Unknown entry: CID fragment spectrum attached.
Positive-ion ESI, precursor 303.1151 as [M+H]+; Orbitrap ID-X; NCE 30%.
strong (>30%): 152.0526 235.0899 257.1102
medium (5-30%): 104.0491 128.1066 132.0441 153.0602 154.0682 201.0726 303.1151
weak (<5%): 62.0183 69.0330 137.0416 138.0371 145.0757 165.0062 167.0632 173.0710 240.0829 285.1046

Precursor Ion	C16H19N2O2S+
Formula	C16H18N2O2S
Smiles	s1c(CC)ccc1C(C)=NNC(=O)C(O)c1ccccc1
